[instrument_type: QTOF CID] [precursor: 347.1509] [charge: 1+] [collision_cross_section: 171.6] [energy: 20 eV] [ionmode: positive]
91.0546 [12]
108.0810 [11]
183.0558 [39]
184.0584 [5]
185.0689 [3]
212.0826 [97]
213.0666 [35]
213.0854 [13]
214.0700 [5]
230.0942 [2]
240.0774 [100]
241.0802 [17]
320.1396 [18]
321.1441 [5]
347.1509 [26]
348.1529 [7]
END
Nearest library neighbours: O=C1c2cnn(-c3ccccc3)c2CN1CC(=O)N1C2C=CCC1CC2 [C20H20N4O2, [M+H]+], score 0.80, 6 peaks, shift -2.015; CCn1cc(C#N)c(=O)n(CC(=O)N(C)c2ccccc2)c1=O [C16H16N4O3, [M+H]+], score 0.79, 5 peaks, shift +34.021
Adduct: [M+H]+
What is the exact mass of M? 346.1430
Which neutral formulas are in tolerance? C20H18N4O2 (+1.9 ppm), C12H19F5N4O2 (+2.3 ppm), C18H23N2O3P (-2.9 ppm), C18H17F3N4 (+8.9 ppm), C11H25F2N4O2PS (+9.3 ppm); 72 CHNOPSFCl formulas within 10 ppm
Which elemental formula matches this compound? C20H18N4O2
What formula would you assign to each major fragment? 240.0774 C13H10N3O2+; 212.0826 C12H10N3O+; 183.0558 C11H7N2O+
Q: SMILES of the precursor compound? O=C(CNC(=O)c1ccccc1-c1cncnc1)NCc1ccccc1
